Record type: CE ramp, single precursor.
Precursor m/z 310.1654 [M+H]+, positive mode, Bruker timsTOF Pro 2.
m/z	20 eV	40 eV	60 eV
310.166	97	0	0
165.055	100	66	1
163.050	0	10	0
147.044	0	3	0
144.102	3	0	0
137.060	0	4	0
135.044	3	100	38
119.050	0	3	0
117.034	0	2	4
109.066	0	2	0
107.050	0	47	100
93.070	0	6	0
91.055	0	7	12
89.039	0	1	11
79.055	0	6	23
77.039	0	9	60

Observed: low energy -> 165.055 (C9H9O3+) base peak; high energy -> 107.050 (C7H7O+) base peak.
Assign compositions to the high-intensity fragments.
165.055 C9H9O3+, 135.044 C8H7O2+, 107.050 C7H7O+, 91.055 C7H7+, 89.039 C7H5+, 79.055 C6H7+, 77.039 C6H5+
Based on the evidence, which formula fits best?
C16H23NO5
Any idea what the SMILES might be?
C(OC)C1CN(Cc2cc(C(=O)O)ccc2OC)CC(C)O1
